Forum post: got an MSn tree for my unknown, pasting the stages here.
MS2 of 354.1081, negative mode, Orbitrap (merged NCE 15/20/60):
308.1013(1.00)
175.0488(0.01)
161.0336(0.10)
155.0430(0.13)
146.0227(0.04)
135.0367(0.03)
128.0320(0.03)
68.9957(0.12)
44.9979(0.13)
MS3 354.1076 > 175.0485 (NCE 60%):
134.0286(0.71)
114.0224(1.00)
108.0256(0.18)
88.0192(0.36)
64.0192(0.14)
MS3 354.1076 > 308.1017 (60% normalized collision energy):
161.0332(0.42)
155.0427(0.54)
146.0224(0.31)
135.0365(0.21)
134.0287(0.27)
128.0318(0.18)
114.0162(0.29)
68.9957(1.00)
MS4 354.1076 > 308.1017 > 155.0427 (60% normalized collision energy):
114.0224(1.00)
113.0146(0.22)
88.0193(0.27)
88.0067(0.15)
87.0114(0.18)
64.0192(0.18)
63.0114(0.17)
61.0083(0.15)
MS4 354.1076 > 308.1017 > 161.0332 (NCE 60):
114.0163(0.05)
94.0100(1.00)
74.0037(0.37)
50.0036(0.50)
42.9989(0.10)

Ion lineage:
C16H15F3N3O3- -(C9H9NO3)-> C7H6F3N2-
C16H15F3N3O3- -(CH2O2)-> C15H13F3N3O- -(C8H8FNO)-> C7H5F2N2-
C16H15F3N3O3- -(CH2O2)-> C15H13F3N3O- -(C9H9NO)-> C6H4F3N2-
In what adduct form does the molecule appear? [M+HCOO]-. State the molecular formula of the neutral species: C15H14F3N3O. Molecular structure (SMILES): c1cc(C(F)(F)F)cnc1NCC(=O)NCc1ccccc1.
